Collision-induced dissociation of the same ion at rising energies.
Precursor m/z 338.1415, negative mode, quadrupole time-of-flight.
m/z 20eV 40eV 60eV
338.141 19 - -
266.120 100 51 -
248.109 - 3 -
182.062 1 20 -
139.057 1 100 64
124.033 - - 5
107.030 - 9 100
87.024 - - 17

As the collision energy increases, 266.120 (C14H17FNO3-) gives way to 107.030 (C7H4F-) as the dominant ion.
adduct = [M-H]-
formula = C17H22FNO5
smiles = COCc1cc(C(=O)N(CCC(=O)O)CC2CCCO2)ccc1F
